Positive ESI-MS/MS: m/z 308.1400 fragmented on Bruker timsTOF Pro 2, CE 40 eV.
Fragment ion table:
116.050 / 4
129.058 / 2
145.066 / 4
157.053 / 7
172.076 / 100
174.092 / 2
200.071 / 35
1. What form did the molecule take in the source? [M+H]+
2. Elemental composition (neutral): C18H17N3O2
3. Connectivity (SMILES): COc1ccc2cc(C(=O)NCc3ccccn3)c(C)nc2c1
